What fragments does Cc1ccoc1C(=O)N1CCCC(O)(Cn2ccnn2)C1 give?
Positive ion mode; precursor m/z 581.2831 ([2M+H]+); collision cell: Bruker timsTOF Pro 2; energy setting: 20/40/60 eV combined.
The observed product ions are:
- >30%: 109.029, 291.146
- 5-30%: 204.101
- <5%: 96.082
